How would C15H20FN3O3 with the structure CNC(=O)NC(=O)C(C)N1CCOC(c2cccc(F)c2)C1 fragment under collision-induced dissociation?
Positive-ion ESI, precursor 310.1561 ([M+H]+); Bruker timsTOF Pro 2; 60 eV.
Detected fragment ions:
[103.055,23.0]
[109.045,40.5] "C7H6F+"
[123.061,21.0] "C8H8F+"
[133.046,31.4] "C9H6F+"
[135.049,51.1] "C8H6FN+"
[146.041,73.0] "C9H5FN+"
[146.054,16.1]
[147.060,15.3] "C10H8F+"
[148.057,77.7] "C9H7FN+"
[150.072,100.0] "C9H9FN+"
